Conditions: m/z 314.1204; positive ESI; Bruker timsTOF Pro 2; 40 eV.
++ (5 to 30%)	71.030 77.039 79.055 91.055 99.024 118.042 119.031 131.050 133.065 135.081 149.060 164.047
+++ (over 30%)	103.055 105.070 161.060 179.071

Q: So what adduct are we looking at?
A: [M+H]+
Q: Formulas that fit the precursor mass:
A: C15H17F2NO4 (+1.8 ppm), C13H22F3NS2 (-4.6 ppm), C15H20FNO3S (-5.3 ppm), C18H16FNO3 (+5.4 ppm), C15H18ClF2N3 (-8.3 ppm); 43 CHNOPSFCl formulas within 10 ppm
Q: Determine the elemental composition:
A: C15H17F2NO4
Q: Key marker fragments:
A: 77.039 = phenyl
Q: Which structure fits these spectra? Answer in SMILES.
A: COc1cc(C(=O)O)ccc1CCNC(=O)C1C(C)C1(F)F
